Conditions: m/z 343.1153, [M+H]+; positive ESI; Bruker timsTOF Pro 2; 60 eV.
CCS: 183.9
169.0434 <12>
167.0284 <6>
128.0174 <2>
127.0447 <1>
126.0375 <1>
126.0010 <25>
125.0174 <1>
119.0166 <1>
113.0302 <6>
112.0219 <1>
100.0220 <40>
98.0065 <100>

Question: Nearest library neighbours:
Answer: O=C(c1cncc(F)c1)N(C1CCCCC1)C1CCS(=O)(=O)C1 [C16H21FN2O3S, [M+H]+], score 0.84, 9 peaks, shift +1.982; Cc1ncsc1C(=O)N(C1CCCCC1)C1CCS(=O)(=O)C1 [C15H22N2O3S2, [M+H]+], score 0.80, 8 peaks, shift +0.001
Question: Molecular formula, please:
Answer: C15H22N2O3S2
Question: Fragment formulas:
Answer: 169.0434 C7H9N2OS+; 167.0284 C7H7N2OS+; 126.0010 C5H4NOS+; 100.0220 C4H6NS+; 98.0065 C4H4NS+
Question: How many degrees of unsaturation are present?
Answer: 6
Question: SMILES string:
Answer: Cc1ncc(C(=O)N(C2CCCCC2)C2CCS(=O)(=O)C2)s1
Question: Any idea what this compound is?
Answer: N-cyclohexyl-N-(1,1-dioxo-1lambda6-thiolan-3-yl)-2-methyl-1,3-thiazole-5-carboxamide
